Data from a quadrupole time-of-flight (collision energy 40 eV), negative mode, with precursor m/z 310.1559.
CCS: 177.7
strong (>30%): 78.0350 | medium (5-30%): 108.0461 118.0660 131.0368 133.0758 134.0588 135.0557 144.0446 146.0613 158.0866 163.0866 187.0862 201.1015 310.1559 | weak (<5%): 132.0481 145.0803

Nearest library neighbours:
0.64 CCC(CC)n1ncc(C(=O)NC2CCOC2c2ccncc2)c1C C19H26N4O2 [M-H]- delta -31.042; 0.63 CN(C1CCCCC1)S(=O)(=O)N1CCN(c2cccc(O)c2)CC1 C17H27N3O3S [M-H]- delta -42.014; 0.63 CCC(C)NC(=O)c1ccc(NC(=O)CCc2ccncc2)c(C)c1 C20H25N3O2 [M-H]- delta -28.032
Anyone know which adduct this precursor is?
[M-H]-
Determine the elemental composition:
C18H21N3O2
Product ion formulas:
163.0866 C9H11N2O-; 146.0613 C9H8NO-; 78.0350 C5H4N-
Structural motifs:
amide; pyridine
Structure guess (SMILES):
O1CCC(NC(=O)CC(C)c2cccnc2)C1c1cccnc1
Name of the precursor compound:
rac-3-(pyridin-3-yl)-N-[(2R,3S)-2-(pyridin-3-yl)oxolan-3-yl]butanamide
